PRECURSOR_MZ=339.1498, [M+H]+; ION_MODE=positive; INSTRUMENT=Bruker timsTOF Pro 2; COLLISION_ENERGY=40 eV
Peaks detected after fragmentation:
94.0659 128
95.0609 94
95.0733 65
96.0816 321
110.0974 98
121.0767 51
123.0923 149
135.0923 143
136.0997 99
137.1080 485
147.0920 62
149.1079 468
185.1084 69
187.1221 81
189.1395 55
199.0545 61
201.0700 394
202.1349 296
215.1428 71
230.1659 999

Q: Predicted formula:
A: C15H22N4O3S
Q: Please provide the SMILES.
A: Cn1nc2c(c1S(=O)(=O)N1CCCC3CC31C(N)=O)CCCC2
